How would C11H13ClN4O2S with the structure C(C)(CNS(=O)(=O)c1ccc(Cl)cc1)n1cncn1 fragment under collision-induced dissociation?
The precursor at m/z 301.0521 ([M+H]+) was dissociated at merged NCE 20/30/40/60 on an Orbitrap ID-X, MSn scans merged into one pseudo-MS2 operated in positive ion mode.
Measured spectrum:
301.0520 474 C11H14ClN4O2S+
232.0193 521 C9H11ClNO2S+
174.9614 646 C6H4ClO2S+
139.0055 909
129.0099 389
110.9995 121 C6H4Cl+
75.0228 999 C6H3+
70.0397 556 C2H4N3+
